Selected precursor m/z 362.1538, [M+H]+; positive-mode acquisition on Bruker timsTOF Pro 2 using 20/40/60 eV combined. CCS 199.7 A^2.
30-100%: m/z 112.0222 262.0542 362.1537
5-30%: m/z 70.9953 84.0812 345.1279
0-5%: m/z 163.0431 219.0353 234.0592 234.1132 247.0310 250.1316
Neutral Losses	H3N (ammonia) to 345.1279
Formula	C18H23N3O3S
Groups	amide, methoxy, primary amine, benzene ring, pyrrolidine, thiazole
Smiles	COc1cc(C(=O)N2CCCC2CN)ccc1OCc1csc(C)n1
